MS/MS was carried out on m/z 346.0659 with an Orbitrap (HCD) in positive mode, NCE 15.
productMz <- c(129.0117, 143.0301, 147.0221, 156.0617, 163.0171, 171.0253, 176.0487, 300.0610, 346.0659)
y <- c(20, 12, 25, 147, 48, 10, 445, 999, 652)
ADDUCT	[M+H]+
FORMULA	C13H13F2N3O4S
SMILES	c1ccc(F)c(C(C(=O)O)N(C)S(=O)(=O)c2cn(C)cn2)c1F
